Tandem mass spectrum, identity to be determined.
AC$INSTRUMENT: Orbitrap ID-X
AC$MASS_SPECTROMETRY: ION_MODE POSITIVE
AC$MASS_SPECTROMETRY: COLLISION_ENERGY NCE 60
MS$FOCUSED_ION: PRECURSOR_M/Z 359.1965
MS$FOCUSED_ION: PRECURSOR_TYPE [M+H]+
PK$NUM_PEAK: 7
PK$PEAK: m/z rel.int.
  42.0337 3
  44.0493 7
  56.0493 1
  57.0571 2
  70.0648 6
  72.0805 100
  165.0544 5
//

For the [M+H]+ case the neutral comes to 359.1965 - 1.0073 = 358.1892 Da.
Exam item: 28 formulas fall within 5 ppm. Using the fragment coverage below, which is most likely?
C20H26N2O4 -0.1 ppm, 100%
C15H27ClN6O2 +2.3 ppm, 100%
C14H27N6O3P +2.8 ppm, 100%
C17H27FN2O5 -3.3 ppm, 100%
Rather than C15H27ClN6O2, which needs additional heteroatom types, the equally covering C20H26N2O4 is selected (-0.1 ppm, RDBE 9).
Explained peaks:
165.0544 C9H9O3+, loss of C11H18N2O
72.0805 C4H10N+, loss of C16H17NO4
70.0648 C4H8N+, loss of C16H19NO4
44.0493 C2H6N+, loss of C18H21NO4
42.0337 C2H4N+, loss of C18H23NO4
Substructure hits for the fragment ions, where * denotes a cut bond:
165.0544 *C(=O)c1ccc(OC)c(OC)c1
72.0805 *CCN(C)C
70.0648 *CCN(C)C
Molecule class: Benzoic acids and derivatives
Output: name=Itopride; formula=C20H26N2O4; smiles=COc1ccc(C(=O)NCc2ccc(OCCN(C)C)cc2)cc1OC
